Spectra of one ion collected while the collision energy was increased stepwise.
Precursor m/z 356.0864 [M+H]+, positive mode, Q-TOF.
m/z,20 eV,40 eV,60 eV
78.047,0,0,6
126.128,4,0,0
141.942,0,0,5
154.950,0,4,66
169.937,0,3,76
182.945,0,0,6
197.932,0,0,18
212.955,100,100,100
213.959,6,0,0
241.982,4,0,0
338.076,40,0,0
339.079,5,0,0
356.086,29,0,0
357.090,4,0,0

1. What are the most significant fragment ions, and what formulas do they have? 338.076 C16H21BrNO2+; 212.955 C8H6BrO2+; 197.932 C7H3BrO2+; 169.937 C6H3BrO+; 154.950 C6H4Br+
2. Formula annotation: C16H22BrNO3
3. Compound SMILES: COc1cc(Br)ccc1C(=O)NCC(O)C1CCCCC1
